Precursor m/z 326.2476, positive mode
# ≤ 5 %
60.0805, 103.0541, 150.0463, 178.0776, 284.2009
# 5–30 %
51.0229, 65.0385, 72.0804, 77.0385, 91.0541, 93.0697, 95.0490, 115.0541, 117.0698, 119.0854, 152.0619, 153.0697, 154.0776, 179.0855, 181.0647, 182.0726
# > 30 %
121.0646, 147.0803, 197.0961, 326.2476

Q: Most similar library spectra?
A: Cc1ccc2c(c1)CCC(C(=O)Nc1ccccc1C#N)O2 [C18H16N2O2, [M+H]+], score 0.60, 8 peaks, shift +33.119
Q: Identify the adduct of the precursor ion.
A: [M+H]+
Q: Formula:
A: C22H31NO
Q: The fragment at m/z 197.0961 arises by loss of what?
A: C8H19N
Q: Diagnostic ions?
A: 91.0541 = benzyl/tropylium
Q: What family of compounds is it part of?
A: Benzenoids > Benzene and substituted derivatives > Diphenylmethanes
Q: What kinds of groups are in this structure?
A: phenol, tertiary amine, benzene ring
Q: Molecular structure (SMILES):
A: Cc1ccc(O)c(C(CCN(C(C)C)C(C)C)c2ccccc2)c1
Q: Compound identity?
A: tolterodine
Q: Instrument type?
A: Orbitrap ID-X, MSn scans merged into one pseudo-MS2
Q: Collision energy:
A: NCE 20/40/45/60 merged
